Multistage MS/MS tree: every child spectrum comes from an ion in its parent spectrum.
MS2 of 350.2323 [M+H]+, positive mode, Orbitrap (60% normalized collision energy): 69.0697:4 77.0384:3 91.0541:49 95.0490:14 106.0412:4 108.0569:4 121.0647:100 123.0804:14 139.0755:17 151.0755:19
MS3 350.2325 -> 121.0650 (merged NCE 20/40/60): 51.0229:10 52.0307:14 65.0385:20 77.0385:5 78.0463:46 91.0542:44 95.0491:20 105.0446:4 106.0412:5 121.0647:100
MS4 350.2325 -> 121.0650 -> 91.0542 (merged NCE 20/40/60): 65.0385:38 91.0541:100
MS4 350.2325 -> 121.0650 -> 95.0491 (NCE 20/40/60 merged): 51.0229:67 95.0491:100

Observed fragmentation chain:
C20H32NO4+ -(C12H23NO3)-> C8H9O+ -(CH2O)-> C7H7+
C20H32NO4+ -(C12H23NO3)-> C8H9O+ -(C2H2)-> C6H7O+
Question: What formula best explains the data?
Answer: C20H31NO4
Question: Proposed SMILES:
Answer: COc1ccc(OC)c(CN(CCO)C(=O)CC2CCCCCC2)c1
